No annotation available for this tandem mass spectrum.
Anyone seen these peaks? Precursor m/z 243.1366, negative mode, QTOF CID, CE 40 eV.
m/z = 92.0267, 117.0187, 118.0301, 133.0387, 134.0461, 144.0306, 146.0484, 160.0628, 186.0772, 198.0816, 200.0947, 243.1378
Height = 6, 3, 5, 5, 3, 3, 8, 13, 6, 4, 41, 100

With [M-H]- as the ion type, we get M = 243.1366 + 1.0073 = 244.1439.
Exam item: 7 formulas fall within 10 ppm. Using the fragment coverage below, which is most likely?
C12H16N6 +0.9 ppm, 87%
C9H17FN6O -3.7 ppm, 61%
C11H20N2O4 +6.4 ppm, 82%
C11H21ClN4 -6.5 ppm, 80%
C6H18F2N6O2 -8.4 ppm, 53%
Preferred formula C12H16N6 -- +0.9 ppm, RDBE 8, strongest fragment support.
Peak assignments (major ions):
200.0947 C10H10N5-, loss of C2H5N
186.0772 C9H8N5-, loss of C3H7N
160.0628 C7H6N5-, loss of C5H9N
146.0484 C6H4N5-, loss of C6H11N
144.0306 C6H2N5-, loss of C6H13N
133.0387 C5H3N5-, loss of C7H12N
118.0301 C5H2N4-, loss of C7H13N2
Give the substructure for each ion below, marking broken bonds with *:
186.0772 *C1(*)CCN(c2ncnc3nc[nH]c23)C1
133.0387 *N(*)c1ncnc2nc[nH]c12
118.0301 *c1ncnc2nc[nH]c12
Hence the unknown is c1nc(N2CCC3(CCNC3)C2)c2[nH]cnc2n1, corresponding to C12H16N6.
Isomeric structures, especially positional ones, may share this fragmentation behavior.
